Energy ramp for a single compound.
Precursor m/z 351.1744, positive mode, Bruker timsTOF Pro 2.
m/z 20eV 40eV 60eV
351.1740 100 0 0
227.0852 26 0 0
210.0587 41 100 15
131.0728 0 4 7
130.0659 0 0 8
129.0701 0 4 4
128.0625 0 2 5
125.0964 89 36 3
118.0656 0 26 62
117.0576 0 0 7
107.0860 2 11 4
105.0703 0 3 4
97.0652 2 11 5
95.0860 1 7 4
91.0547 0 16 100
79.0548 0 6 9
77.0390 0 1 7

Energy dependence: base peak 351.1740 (C18H27N2O3S+) at low CE -> 91.0547 (C7H7+) at high CE.
ADDUCT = [M+H]+
FORMULA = C18H26N2O3S
SMILES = CC1(C)C(NCc2cccc(N3CCCS3(=O)=O)c2)C2CCOC21
